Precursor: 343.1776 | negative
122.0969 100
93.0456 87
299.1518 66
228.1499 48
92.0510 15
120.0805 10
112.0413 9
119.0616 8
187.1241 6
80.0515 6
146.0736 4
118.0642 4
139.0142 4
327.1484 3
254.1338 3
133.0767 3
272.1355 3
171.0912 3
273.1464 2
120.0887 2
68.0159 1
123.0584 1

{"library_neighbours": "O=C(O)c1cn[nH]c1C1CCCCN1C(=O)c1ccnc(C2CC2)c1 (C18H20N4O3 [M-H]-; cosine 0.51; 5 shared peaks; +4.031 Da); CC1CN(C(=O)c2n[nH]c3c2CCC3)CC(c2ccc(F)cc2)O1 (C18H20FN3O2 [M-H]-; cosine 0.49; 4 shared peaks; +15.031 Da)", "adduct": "[M-H]-", "neutral_mass": "344.1848", "formula": "C18H24N4O3", "rdbe": "9", "groups": "amide, methoxy, pyridine, piperidine", "smiles": "COCc1nocc1C(=O)NCCC1CCN(c2ccncc2)CC1", "instrument": "Bruker timsTOF Pro 2", "collision_energy": "40 eV", "ccs": "200.0"}
